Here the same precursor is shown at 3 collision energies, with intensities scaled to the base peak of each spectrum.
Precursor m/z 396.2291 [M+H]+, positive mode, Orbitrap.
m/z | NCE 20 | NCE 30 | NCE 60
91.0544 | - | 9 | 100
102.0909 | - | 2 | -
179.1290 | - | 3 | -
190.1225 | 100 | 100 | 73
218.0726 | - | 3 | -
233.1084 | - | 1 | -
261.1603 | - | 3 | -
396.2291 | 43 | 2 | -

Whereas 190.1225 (C12H16NO+) is the most intense fragment under gentle conditions, 91.0544 (C7H7+) prevails under harsh ones.
{"fragments": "190.1225 C12H16NO+; 91.0544 C7H7+", "formula": "C23H29N3O3", "smiles": "CC(NC(=O)C(c1ccccc1)N1CCC(O)CC1)C(=O)NCc1ccccc1"}
